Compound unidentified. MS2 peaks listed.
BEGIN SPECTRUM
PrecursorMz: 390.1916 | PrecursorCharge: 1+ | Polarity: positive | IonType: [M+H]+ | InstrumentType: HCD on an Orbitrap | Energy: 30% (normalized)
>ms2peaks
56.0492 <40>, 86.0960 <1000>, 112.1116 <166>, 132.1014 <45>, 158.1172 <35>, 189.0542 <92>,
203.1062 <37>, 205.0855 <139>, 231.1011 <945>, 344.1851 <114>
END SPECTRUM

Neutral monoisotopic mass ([M+H]+): 390.1916 - 1.0073 = 389.1843 Da
Tolerance 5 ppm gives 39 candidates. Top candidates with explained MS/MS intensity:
C21H27NO6 +1.2 ppm, 100%
C11H25F2N7O6 +2.3 ppm, 96%
C13H30F2N5O2PS +4.5 ppm, 94%
The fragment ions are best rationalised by C21H27NO6 (delta +1.2 ppm, RDBE 9).
Assign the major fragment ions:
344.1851 C20H26NO4+, loss of formic acid (or H2O + CO) (CH2O2)
231.1011 C14H15O3+, loss of C7H13NO3
205.0855 C12H13O3+, loss of C9H15NO3
189.0542 C11H9O3+, loss of C10H19NO3
132.1014 C6H14NO2+, loss of C15H14O4
112.1116 C7H14N+, loss of C14H14O6
86.0960 C5H12N+, loss of C16H16O6; leucine/isoleucine immonium
Each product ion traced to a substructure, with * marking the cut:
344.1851 *C(CC(C)C)NC(=O)C(C)Oc1ccc2c(CCC)cc(=O)oc2c1
231.1011 *C(C)Oc1ccc2c(CCC)cc(=O)oc2c1
205.0855 *Oc1ccc2c(CCC)cc(=O)oc2c1
132.1014 *NC(CC(C)C)C(=O)O
Superclass/class: Organic acids and derivatives > Carboxylic acids and derivatives
Record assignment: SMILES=CCCc1cc(=O)oc2cc(OC(C)C(=O)NC(CC(C)C)C(=O)O)ccc12; formula=C21H27NO6
